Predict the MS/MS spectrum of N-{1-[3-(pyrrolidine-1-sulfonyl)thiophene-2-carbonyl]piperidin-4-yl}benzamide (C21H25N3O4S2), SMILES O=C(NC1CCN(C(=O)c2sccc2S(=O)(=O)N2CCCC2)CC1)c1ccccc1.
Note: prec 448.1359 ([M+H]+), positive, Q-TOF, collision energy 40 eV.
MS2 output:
S >30%: [105.0342, 188.1075, 256.0103, 377.0631]
M 5-30%: [80.0502, 82.0660, 84.0814, 122.0606, 160.0762, 174.9521, 201.9630, 274.0210]
Ion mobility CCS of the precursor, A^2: 200.1
